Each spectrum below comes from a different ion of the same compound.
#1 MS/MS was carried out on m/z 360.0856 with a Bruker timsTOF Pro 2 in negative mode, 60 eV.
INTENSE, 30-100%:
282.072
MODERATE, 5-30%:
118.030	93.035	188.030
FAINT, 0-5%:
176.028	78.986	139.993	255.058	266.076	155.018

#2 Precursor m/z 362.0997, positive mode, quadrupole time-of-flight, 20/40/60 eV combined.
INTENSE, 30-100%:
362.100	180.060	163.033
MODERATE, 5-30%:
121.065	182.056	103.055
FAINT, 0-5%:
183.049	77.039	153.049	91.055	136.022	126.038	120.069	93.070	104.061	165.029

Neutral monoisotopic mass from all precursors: 361.0929 from 360.0856 as [M-H]-; 361.0924 from 362.0997 as [M+H]+.
Proposed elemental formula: C17H19N3O2S2. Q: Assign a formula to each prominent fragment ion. from the [M-H]- precursor, 188.030 C9H6N3S-, 176.028 C8H6N3S-, 78.986 CH3O2S-. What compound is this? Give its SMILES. Cc1sc2ncnc(NC(C)c3ccc(S(C)(=O)=O)cc3)c2c1C.
